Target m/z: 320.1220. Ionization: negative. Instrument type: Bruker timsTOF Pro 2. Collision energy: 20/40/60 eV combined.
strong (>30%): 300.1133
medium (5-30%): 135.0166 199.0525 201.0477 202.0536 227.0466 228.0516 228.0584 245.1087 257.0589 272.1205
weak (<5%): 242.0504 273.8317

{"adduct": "[M-H]-", "formula": "C16H17F2N3O2", "smiles": "CCCOc1cncc(NC(=O)C(N)c2ccc(F)cc2F)c1"}
